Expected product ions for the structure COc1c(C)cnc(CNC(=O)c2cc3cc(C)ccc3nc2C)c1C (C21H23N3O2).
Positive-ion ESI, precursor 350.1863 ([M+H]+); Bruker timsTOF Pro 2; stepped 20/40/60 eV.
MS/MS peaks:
ABUNDANT (over 30%)	156.0814 [C11H10N+]; 184.0763 [C12H10NO+]; 350.1868 [C21H24N3O2+]
LESS ABUNDANT (5 to 30%)	115.0548; 116.0509 [C8H6N+]; 129.0704; 141.0578 [C10H7N+]; 150.0919 [C9H12NO+]
